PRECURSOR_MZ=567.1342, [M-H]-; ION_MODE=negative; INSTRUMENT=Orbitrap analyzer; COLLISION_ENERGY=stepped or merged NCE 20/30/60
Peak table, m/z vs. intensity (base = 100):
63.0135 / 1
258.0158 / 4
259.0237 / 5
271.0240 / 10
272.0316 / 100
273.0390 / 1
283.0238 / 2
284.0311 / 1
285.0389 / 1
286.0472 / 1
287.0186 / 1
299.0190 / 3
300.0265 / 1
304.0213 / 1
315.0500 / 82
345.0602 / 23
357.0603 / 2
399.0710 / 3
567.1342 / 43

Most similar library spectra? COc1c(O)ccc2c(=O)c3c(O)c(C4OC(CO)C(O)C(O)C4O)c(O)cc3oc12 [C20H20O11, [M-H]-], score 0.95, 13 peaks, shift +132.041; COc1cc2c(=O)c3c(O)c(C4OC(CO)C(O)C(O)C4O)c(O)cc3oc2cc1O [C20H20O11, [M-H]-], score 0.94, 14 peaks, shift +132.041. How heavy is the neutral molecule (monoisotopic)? 568.1428. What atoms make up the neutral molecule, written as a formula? C25H28O15. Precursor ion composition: C25H27O15-. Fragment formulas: 399.0710 C20H15O9-; 345.0602 C17H13O8-; 315.0500 C16H11O7-; 299.0190 C15H7O7-; 272.0316 C14H8O6-; 271.0240 C14H7O6-; 259.0237 C13H7O6-; 258.0158 C13H6O6-. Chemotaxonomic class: Benzopyrans / 1-benzopyrans. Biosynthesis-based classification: Shikimates and Phenylpropanoids; Xanthones; Plant xanthones. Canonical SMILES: C1(O)(CO)COC(OCC2OC(c3c(O)cc4oc5cc(O)c(OC)cc5c(=O)c4c3O)C(O)C(O)C2O)C1O. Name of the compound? Polygalaxanthone III. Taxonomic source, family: Polygalaceae.
